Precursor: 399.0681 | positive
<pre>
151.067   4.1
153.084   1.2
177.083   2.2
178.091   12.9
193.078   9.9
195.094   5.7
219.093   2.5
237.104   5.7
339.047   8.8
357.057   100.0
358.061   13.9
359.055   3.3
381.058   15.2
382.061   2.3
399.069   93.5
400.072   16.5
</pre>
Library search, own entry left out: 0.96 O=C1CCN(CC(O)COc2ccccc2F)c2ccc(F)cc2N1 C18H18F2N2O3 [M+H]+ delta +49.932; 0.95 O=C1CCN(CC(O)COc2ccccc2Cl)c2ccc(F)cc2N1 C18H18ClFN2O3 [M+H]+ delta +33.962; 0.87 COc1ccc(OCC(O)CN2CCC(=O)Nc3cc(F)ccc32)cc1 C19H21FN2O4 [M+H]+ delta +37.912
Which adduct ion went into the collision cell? [M+H]+
Candidate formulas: C14H20FO8PS (+1.9 ppm), C18H17Cl2FN2O3 (+2.0 ppm), C20H7F5N4 (+4.4 ppm); 243 CHNOPSFCl formulas within 10 ppm
Provide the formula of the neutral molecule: C18H17Cl2FN2O3
Formula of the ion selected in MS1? C18H18Cl2FN2O3+
Losses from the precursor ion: H2O (water) to 381.058
Enter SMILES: O=C1CCN(CC(O)COc2c(Cl)cccc2Cl)c2ccc(F)cc2N1
Instrument: Bruker timsTOF Pro 2
CE: 20 eV
Collision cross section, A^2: 180.4
